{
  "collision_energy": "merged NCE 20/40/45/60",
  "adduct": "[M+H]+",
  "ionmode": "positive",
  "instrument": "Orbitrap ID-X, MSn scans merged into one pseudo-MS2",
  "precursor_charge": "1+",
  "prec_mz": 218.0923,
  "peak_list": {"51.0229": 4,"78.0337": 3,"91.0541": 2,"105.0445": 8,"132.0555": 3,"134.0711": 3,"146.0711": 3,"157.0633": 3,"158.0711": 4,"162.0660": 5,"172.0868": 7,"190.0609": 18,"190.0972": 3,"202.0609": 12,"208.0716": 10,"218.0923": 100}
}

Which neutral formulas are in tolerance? C11H11N3O2 (-0.5 ppm), C8H15ClF3N (+2.4 ppm), C6H12ClN7 (+3.5 ppm); 4 CHNOPSFCl formulas within 5 ppm. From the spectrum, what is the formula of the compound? C11H11N3O2. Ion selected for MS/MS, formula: C11H12N3O2+. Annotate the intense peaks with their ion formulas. 202.0609 C10H8N3O2+; 190.0609 C9H8N3O2+; 172.0868 C10H10N3+; 162.0660 C8H8N3O+; 158.0711 C9H8N3+. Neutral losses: C2H4 (ethylene) to 190.0609; CH2O2 (formic acid (or H2O + CO)) to 172.0868. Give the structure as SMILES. Cn1ncc2c(C(=O)O)cc(C3CC3)nc21. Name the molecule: 6-cyclopropyl-1-methyl-1H-pyrazolo[3,4-b]pyridine-4-carboxylic acid.
